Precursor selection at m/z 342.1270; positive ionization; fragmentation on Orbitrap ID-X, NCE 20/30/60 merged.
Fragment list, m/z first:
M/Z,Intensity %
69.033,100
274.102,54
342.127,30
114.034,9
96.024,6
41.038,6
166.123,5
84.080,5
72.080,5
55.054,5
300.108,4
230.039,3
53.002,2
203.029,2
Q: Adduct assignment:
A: [M+H]+
Q: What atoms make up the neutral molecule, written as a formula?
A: C15H20FN3O3S
Q: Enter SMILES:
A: CC1(C)CN(C(=O)C2CC2)CCN1S(=O)(=O)c1cncc(F)c1
Q: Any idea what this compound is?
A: 4-cyclopropanecarbonyl-1-[(5-fluoropyridin-3-yl)sulfonyl]-2,2-dimethylpiperazine
